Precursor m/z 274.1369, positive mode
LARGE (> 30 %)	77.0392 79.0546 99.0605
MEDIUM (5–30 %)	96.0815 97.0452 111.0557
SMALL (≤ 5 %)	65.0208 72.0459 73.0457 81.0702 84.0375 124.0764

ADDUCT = [M+H]+
FORMULA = C12H17F2N3O2
FRAGMENTS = 111.0557 C5H7N2O+; 99.0605 C6H8F+; 97.0452 C6H6F+; 96.0815 C6H10N+; 79.0546 C6H7+
SMILES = Cc1noc(CCNC(=O)C2CCC(F)(F)CC2)n1
INSTRUMENT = Bruker timsTOF Pro 2
COLLISION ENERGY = 60 eV
CCS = 163.2
